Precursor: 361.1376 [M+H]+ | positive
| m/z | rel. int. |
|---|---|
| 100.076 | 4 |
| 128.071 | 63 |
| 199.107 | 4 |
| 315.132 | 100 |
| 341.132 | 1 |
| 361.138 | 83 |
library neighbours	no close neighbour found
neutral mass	360.1297
formula	C16H19F3N2O4
fragments	315.132 C15H18F3N2O2+; 199.107 C9H15N2O3+; 128.071 C6H10NO2+
neutral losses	CH2O2 (formic acid (or H2O + CO)) to 315.132
smiles	O=C(CN1CCCC1C(=O)O)NCCOc1ccc(C(F)(F)F)cc1
name	1-[({2-[4-(trifluoromethyl)phenoxy]ethyl}carbamoyl)methyl]pyrrolidine-2-carboxylic acid
instrument	Bruker timsTOF Pro 2
collision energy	20 eV
ccs	177.0
